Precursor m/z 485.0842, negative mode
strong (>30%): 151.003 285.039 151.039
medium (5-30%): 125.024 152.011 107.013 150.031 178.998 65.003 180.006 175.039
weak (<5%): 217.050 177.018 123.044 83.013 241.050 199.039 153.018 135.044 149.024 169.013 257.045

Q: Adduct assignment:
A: [M+Cl]-
Q: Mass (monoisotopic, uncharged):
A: 450.1162
Q: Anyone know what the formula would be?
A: C21H22O11
Q: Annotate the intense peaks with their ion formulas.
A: 285.039 C15H9O6-, 178.998 C8H3O5-, 152.011 C7H4O4-, 151.039 C8H7O3-, 151.003 C7H3O4-, 150.031 C8H6O3-, 125.024 C6H5O3-, 107.013 C6H3O2-
Q: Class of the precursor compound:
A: Phenylpropanoids and polyketides > Flavonoids > Flavonoid glycosides
Q: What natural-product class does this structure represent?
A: Shikimates and Phenylpropanoids / Flavonoids / Dihydroflavonols
Q: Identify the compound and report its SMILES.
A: CC1OC(OC2C(=O)c3c(O)cc(O)cc3OC2c2ccc(O)c(O)c2)C(O)C(O)C1O
Q: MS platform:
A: Orbitrap ID-X
Q: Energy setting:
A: NCE 60
